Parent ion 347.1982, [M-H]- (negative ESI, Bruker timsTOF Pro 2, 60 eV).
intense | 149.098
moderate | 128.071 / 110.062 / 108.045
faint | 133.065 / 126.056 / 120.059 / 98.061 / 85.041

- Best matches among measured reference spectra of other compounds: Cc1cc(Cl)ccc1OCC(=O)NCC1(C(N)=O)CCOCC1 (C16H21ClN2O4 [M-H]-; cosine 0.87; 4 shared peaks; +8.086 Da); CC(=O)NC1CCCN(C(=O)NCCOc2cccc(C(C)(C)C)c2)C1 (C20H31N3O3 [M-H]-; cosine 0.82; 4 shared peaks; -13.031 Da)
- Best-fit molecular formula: C19H28N2O4
- Detected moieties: amide; benzene ring
- Connectivity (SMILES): CCC(C)c1ccccc1OCC(=O)NCC1(C(N)=O)CCOCC1
- What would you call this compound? 4-({2-[2-(butan-2-yl)phenoxy]acetamido}methyl)oxane-4-carboxamide
